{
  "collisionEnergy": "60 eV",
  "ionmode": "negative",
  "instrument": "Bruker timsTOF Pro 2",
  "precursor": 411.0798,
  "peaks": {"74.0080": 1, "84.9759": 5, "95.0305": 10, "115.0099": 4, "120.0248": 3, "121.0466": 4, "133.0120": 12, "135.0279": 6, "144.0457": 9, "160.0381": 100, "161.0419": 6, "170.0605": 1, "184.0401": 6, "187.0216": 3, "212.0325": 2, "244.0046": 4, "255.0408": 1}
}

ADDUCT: [M-H]-
FORMULA: C19H16F4N2O2S
SMILES: O=C(Nc1cccc(C(F)(F)F)c1)C1CSC(Cc2ccccc2F)C(=O)N1
NAME: 6-[(2-fluorophenyl)methyl]-5-oxo-N-[3-(trifluoromethyl)phenyl]thiomorpholine-3-carboxamide
